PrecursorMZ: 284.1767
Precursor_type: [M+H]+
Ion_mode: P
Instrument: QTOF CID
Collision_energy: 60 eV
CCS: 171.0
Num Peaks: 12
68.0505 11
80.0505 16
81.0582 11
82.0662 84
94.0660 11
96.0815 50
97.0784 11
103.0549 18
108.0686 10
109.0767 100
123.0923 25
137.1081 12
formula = C17H21N3O
precursor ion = C17H22N3O+
fragments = 137.1081 C8H13N2+; 123.0923 C7H11N2+; 109.0767 C6H9N2+; 103.0549 C8H7+; 97.0784 C5H9N2+; 94.0660 C6H8N+; 80.0505 C5H6N+; 68.0505 C4H6N+
smiles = Cc1nn(CC)c(C)c1CNC(=O)C1Cc2ccccc21
